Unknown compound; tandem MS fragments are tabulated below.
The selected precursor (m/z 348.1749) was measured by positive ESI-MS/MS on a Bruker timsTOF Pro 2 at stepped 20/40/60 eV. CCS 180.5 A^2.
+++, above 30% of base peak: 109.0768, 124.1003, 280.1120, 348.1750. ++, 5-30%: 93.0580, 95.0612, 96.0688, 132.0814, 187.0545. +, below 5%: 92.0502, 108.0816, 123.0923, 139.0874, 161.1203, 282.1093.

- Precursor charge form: [M+H]+
- Neutral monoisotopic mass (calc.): 347.1667
- Give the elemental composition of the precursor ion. C18H26N3O2S+
- Exercise: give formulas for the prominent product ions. 280.1120 C13H18N3O2S+; 124.1003 C7H12N2+; 109.0768 C6H9N2+
- State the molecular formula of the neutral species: C18H25N3O2S
- Calc. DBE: 8
- Substructure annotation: aniline nitrogen; sulfonamide; benzene ring; pyrazole
- Which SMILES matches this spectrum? CCn1nc(C)c(S(=O)(=O)N(c2ccccc2)C2CCCC2)c1C
